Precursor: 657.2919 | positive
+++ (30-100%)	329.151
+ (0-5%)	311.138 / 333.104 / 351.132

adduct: [2M+H]+
formula: C13H23F3N2O2S
fragments: 329.151 C13H24F3N2O2S+
instrument: Bruker timsTOF Pro 2
collision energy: 20 eV
ccs: 241.8
